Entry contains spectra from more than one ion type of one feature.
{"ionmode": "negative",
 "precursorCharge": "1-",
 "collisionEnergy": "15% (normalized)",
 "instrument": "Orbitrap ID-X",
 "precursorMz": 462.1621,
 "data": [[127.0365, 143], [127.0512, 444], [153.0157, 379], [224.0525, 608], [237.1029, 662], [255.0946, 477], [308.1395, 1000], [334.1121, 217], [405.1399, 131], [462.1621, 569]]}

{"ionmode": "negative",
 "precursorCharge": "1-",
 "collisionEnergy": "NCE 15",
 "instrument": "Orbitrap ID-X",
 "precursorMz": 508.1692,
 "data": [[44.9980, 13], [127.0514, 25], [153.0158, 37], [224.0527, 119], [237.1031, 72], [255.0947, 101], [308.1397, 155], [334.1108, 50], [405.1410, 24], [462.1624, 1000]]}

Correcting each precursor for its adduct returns 463.1694 from 462.1621 as [M-H]-; 463.1710 from 508.1692 as [M+HCOO]-.
Q: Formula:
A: C26H23F2N3O3
Q: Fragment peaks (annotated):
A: from the [M-H]- precursor, 308.1395 C18H18N3O2-; 255.0946 C12H13F2N2O2-; 237.1029 C15H13N2O-; 224.0525 C11H8F2NO2-; 127.0512 C5H7N2O2-
Q: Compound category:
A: Amino acids, peptides, and analogues
Q: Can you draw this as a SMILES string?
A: c1c(F)cc(CC(=O)NC(C)C(=O)NC2C(=O)N(C)c3ccccc3-c3ccccc32)cc1F
